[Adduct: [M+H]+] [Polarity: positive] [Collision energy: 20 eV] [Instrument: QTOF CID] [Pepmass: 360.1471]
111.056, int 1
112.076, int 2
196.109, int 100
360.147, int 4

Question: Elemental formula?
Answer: C17H18FN5O3
Question: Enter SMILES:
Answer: c1(C)nnc(C2CN(Cc3nc(-c4ccccc4F)no3)CC(C)O2)o1
